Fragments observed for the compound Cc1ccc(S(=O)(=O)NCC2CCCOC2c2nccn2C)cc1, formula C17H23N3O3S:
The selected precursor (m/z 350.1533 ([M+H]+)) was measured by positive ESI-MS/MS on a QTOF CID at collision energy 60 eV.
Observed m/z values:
strong (>30%): 91.0550 107.0612 121.0771 122.0845 149.1085 167.1191
medium (5-30%): 95.0611 133.0770
Collision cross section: 179.6
